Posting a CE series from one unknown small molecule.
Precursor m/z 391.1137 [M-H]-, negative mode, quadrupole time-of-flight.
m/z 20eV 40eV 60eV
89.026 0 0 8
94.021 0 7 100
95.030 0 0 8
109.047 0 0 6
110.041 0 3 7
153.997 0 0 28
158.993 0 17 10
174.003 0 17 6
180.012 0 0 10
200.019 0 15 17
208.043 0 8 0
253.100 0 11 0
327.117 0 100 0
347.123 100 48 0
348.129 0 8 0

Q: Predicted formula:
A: C19H21FN2O4S
Q: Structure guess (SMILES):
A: c1cccc(CN2CCC(NS(=O)(=O)c3ccc(C(=O)O)c(F)c3)CC2)c1
